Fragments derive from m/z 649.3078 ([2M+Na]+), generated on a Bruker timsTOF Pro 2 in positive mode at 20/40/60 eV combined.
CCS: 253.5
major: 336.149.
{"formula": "C18H20FN3O", "fragments": "336.149 C18H20FN3NaO+", "rdbe": "10"}
